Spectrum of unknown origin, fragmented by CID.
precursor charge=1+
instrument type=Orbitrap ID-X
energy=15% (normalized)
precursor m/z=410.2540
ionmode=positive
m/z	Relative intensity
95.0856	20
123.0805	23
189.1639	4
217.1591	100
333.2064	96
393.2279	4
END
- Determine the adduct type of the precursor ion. [M+NH4]+
- Label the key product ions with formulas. 333.2064 C20H29O4+, 217.1591 C15H21O+, 189.1639 C14H21+, 123.0805 C8H11O+, 95.0856 C7H11+
- Assign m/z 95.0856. C7H11+
- Identify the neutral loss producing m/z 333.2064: C2H7NO2
- Which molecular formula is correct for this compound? C22H32O6
- How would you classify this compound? Sesquiterpenoids
- Pathway, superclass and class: Terpenoids / Sesquiterpenoids / Eudesmane sesquiterpenoids
- Predicted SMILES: C(=O)(OC1CCC2(C)CC(=O)C(=C(C)C)CC2C1(C)OC(C)=O)C1(C)OC1C
- What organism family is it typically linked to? Asteraceae
